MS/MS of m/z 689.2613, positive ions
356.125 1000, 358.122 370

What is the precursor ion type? [2M+Na]+
Formula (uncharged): C16H20ClN5O
Instrument: Bruker timsTOF Pro 2
Collision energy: stepped 20/40/60 eV
Collision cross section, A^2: 250.1
